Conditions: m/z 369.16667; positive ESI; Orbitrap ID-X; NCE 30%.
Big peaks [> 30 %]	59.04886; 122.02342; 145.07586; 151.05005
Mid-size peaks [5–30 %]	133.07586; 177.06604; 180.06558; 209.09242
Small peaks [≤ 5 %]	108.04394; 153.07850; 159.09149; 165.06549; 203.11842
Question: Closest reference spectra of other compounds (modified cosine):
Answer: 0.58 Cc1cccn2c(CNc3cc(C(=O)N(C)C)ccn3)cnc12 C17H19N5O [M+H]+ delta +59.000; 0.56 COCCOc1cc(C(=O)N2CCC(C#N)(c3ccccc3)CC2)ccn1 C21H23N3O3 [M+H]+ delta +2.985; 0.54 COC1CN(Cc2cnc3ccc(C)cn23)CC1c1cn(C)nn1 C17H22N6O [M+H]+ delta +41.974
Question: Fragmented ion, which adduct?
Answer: [M+H]+
Question: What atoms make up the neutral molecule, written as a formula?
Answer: C18H20N6O3
Question: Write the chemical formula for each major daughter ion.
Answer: 209.09242 C10H13N2O3+; 180.06558 C9H10NO3+; 177.06604 C9H9N2O2+; 151.05005 C7H7N2O2+; 133.07586 C8H9N2+; 122.02342 C6H4NO2+; 108.04394 C6H6NO+; 59.04886 C3H7O+
Question: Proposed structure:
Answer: COCCOc1cc(C(=O)NCc2nnnn2-c2ccc(C)cc2)ccn1
